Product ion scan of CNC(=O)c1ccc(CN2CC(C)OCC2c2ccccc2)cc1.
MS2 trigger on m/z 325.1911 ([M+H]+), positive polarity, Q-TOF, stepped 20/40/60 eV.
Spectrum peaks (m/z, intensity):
ProductMz,Int.,label
90.0471,44,C7H6+
91.0552,62,C7H7+
105.0707,37,C8H9+
107.0499,43,C7H7O+
118.0420,42,C8H6O+
119.0736,29,C8H9N+
120.0817,1000,C8H10N+
148.0764,571,C9H10NO+
174.0917,26,C11H12NO+
176.1078,71,C11H14NO+
205.1342,298,C12H17N2O+
325.1915,611,C20H25N2O2+
